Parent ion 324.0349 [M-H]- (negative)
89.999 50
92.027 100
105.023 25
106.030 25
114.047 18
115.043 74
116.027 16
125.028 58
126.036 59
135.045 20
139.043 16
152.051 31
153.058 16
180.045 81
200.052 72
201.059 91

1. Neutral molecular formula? C14H12FNO5S
2. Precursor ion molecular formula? C14H11FNO5S-
3. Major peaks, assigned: 135.045 C8H7O2-; 126.036 C6H5FNO-; 106.030 C6H4NO-
4. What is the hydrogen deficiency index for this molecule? 9
5. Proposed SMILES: COC(=O)c1ccc(S(=O)(=O)Nc2cc(O)cc(F)c2)cc1
6. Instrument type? Bruker timsTOF Pro 2
7. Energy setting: 60 eV
8. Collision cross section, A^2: 172.7
